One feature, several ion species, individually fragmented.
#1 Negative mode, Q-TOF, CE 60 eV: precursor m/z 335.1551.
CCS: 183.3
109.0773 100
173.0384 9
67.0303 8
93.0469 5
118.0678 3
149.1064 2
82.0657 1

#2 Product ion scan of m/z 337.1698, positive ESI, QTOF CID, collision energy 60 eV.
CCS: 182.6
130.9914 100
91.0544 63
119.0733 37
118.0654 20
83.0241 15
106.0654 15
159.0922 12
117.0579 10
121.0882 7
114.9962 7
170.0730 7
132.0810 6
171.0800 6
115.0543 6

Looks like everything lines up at 336.1624 from 335.1551 as [M-H]-; 336.1625 from 337.1698 as [M+H]+ neutral.
Predicted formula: C16H24N4O2S. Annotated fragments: from the [M-H]- precursor, 173.0384 C6H9N2O2S-; 109.0773 C6H9N2-; 93.0469 C5H5N2-; 67.0303 C3H3N2-. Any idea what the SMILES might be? Cc1ccc(CN(C)C)cc1NS(=O)(=O)c1cnn(C(C)C)c1. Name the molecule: N-{5-[(dimethylamino)methyl]-2-methylphenyl}-1-(propan-2-yl)-1H-pyrazole-4-sulfonamide.
